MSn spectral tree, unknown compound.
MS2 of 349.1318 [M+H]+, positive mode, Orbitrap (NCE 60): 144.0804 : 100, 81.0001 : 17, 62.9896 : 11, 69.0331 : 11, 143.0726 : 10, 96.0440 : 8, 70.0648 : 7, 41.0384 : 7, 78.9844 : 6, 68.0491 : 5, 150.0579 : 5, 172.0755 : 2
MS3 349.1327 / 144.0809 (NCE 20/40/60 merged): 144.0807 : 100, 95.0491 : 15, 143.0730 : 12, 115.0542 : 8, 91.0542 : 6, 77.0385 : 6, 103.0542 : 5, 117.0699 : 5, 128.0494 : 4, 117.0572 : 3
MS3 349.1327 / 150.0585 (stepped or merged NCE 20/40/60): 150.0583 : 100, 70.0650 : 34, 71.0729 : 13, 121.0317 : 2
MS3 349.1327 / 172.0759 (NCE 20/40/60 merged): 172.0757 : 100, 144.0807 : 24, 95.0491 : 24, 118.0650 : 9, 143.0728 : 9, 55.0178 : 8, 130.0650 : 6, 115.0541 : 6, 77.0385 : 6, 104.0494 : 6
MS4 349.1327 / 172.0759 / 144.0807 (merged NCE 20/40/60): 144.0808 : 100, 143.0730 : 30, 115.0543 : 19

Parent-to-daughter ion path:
C16H21N4O3S+, minus C11H9N3O gives C5H12NO2S+
Formula: C16H20N4O3S
Smiles: Cc1c(CC(=O)N2CCC(S(C)(=O)=O)C2)nnn1-c1ccccc1
